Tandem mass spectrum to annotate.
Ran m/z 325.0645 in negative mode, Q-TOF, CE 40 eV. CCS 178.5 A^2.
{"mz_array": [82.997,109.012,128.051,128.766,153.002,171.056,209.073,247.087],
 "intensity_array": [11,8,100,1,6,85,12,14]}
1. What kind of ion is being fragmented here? [M-H]-
2. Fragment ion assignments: 209.073 C13H9N2O-, 171.056 C10H7N2O-, 153.002 C7H5O2S-, 128.051 C9H6N-, 109.012 C6H5S-, 82.997 C4H3S-
3. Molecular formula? C17H14N2O3S
4. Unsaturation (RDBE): 12
5. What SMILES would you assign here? O=C(NC(CC(=O)O)c1cccs1)c1cncc2ccccc12
